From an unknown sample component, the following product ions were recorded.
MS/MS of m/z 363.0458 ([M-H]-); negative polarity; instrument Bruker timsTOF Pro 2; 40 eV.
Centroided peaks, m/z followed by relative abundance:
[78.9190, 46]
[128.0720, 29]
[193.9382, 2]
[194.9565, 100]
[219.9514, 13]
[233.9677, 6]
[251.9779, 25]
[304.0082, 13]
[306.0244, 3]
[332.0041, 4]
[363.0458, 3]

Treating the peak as [M-H]- leaves a neutral of 363.0458 + 1.0073 = 364.0531 Da.
The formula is C15H17BrN4O2 (-1.1 ppm, RDBE 9).
Fragment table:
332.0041 C14H11BrN3O2-, loss of methylamine (CH5N)
304.0082 C13H11BrN3O-, loss of C2H5NO
251.9779 C9H7BrN3O-, loss of C6H9NO
233.9677 C9H5BrN3-, loss of C6H11NO2
219.9514 C8H3BrN3-, loss of C7H13NO2
194.9565 C7H4BrN2-, loss of C8H12N2O2
78.9190 Br-, loss of C15H16N4O2; bromide
Fragments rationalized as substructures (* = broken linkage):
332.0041 *C(=O)C1CCCCN1C(=O)c1n[nH]c2ccc(Br)cc12
304.0082 *C1CCCCN1C(=O)c1n[nH]c2ccc(Br)cc12
251.9779 *CN(*)C(=O)c1n[nH]c2ccc(Br)cc12
194.9565 *c1n[nH]c2ccc(Br)cc12
Identified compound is 1-(5-bromo-1H-indazole-3-carbonyl)-N-methylpiperidine-2-carboxamide; C15H17BrN4O2; CNC(=O)C1CCCCN1C(=O)c1n[nH]c2ccc(Br)cc12
